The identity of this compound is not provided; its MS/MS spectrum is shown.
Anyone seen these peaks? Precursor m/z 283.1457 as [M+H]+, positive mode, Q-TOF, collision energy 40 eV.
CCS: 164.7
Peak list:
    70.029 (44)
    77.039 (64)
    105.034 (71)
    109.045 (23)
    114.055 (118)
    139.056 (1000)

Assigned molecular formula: C14H19FN2O3. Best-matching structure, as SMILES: COc1ccc(CN(C)C(=O)N2CCOCC2)cc1F.
